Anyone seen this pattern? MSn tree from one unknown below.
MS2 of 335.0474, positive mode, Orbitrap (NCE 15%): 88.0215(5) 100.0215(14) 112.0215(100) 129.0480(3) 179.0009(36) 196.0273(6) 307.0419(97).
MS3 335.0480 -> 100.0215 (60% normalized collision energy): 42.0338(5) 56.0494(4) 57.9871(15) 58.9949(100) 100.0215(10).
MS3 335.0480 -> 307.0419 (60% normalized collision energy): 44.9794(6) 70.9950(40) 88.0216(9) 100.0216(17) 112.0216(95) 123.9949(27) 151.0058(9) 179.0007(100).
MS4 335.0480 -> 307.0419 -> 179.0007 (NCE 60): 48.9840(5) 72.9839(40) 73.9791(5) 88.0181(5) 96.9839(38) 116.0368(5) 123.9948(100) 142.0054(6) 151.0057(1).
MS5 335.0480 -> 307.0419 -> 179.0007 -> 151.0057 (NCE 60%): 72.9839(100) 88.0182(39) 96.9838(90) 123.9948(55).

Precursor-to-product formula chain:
C13H12ClN6OS+ -(C9H6ClN5O)-> C4H6NS+
C13H12ClN6OS+ -(N2)-> C13H12ClN4OS+
Ion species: [M+H]+
Formula: C13H11ClN6OS
Suggested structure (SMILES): Cc1ncc(CNC(=O)c2ccc(-n3cnnn3)cc2Cl)s1
